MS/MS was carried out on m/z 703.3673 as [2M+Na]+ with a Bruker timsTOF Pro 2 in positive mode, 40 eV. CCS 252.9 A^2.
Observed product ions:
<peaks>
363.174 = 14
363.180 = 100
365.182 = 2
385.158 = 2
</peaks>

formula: C19H24N4O2
smiles: Cc1cccc(OCC(=O)N2CCCN(c3cccnn3)CC2)c1C
